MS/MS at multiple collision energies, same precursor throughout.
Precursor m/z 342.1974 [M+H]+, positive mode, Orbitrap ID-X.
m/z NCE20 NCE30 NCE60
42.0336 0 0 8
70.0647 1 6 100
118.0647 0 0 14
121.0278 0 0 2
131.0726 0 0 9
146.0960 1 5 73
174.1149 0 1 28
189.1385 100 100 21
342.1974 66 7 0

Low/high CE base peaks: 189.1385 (C12H17N2+) / 70.0647 (C4H8N+).
- Peak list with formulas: 189.1385 C12H17N2+; 174.1149 C11H14N2+; 146.0960 C10H12N+; 118.0647 C8H8N+; 70.0647 C4H8N+
- Which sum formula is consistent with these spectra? C20H24FN3O
- Which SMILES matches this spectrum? Cc1ccccc1N1CCN(CCC(=O)Nc2ccc(F)cc2)CC1
